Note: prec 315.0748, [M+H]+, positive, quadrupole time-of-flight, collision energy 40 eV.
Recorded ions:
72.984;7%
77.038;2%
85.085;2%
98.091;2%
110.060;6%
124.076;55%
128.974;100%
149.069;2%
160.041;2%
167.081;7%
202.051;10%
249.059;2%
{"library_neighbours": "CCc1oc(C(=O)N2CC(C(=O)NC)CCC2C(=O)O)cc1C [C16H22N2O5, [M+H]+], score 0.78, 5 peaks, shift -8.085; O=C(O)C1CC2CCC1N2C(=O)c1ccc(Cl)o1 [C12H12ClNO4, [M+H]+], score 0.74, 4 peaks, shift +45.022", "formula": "C13H15ClN2O5", "smiles": "CNC(=O)C1CCC(C(=O)O)N(C(=O)c2ccc(Cl)o2)C1", "name": "(2S,5S)-1-(5-chlorofuran-2-carbonyl)-5-(methylcarbamoyl)piperidine-2-carboxylic acid"}
